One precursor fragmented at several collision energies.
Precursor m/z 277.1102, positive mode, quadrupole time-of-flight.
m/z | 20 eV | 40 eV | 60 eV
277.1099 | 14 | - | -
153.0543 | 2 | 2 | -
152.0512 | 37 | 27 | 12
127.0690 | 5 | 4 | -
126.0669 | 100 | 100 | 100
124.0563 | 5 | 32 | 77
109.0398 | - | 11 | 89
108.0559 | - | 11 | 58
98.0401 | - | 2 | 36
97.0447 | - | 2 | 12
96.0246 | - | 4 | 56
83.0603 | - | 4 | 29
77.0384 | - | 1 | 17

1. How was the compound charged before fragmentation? [M+H]+
2. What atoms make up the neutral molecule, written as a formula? C13H13FN4O2
3. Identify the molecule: 3-(5-fluoropyridin-3-yl)-N-(6-methyl-2-oxo-1,2-dihydropyrimidin-4-yl)propanamide
4. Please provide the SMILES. Cc1cc(NC(=O)CCc2cncc(F)c2)nc(=O)[nH]1
